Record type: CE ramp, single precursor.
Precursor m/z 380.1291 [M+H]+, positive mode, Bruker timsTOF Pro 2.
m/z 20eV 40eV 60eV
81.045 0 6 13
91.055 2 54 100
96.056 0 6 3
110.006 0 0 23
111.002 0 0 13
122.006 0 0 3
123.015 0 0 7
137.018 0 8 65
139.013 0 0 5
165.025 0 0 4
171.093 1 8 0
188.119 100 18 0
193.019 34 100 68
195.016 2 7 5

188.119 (C11H14N3+) dominates at low energy and 91.055 (C7H7+) at high energy.
Formula: C18H17N7OS
Smiles: N(C(=O)N(Cc1ccccc1)Cc1cc[nH]n1)c1c[nH]nc1-c1nccs1
